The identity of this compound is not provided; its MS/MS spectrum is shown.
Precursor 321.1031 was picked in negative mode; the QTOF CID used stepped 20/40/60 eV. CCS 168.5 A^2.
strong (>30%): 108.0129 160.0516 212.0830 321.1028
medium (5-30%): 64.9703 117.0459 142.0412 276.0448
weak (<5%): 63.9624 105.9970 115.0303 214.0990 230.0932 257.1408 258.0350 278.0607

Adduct [M-H]- -> M = 321.1031 + 1.0073 = 322.1104 Da
The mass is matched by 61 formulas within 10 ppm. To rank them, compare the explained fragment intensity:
C14H18N4O3S +1.3 ppm, 100%
C12H23N2O4PS -3.8 ppm, 99%
C10H22F3N2O2PS +3.7 ppm, 94%
C13H23ClN2O3S -4.4 ppm, 94%
C12H20FN2O5P +3.1 ppm, 93%
The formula C14H18N4O3S best accounts for the observed fragments, at +1.3 ppm and RDBE 8.
Subformula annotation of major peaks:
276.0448 C12H10N3O3S-, loss of dimethylamine or ethylamine (C2H7N)
212.0830 C12H10N3O-, loss of C2H7NO2S
160.0516 C8H6N3O-, loss of C6H11NO2S
142.0412 C8H4N3-, loss of C6H13NO3S
117.0459 C7H5N2-, loss of C7H12N2O3S
108.0129 C2H6NO2S-, loss of C12H11N3O
64.9703 HO2S-, loss of C14H16N4O
Record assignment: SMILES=CCNS(=O)(=O)C1CCN(C(=O)c2cccc3cn[nH]c23)C1; formula=C14H18N4O3S
